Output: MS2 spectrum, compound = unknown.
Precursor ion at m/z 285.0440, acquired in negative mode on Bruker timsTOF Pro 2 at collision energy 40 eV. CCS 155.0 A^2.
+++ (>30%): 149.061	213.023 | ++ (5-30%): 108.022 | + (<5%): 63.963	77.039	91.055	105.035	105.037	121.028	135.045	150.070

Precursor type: [M-H]-
Give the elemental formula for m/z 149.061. C9H9O2-
If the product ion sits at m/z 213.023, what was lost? C3H4O2
Assigned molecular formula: C12H14O6S
Functional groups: carboxylic acid, benzene ring
Any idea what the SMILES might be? O=C(O)CCS(=O)(=O)c1ccc2c(c1)OCCCO2
